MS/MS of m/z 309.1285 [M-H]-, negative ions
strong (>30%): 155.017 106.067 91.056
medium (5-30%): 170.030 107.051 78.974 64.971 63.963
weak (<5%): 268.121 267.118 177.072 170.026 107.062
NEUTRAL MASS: 310.1351
FORMULA: C15H22N2O3S
PRECURSOR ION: C15H21N2O3S-
FRAGMENTS: 155.017 C7H7O2S-; 106.067 C7H8N-; 91.056 C7H7-
RDBE: 6
GROUPS: amide; sulfonamide; benzene ring; piperidine
SMILES: CC(=O)N1CCCC(CNS(=O)(=O)c2ccc(C)cc2)C1
NAME: N-[(1-acetylpiperidin-3-yl)methyl]-4-methylbenzene-1-sulfonamide
INSTRUMENT: Bruker timsTOF Pro 2
COLLISION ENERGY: 60 eV
CCS: 177.7
